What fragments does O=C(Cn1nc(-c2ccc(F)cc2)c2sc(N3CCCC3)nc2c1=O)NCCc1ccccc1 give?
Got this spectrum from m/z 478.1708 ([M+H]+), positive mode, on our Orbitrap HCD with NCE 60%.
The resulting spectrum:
s [over 30%]: 192.0600 286.0830 329.0887 | m [5 to 30%]: 70.0652 114.0376 150.0356 217.0244 224.0503 230.1104 242.1102 301.0703 | w [up to 5%]: 301.1006
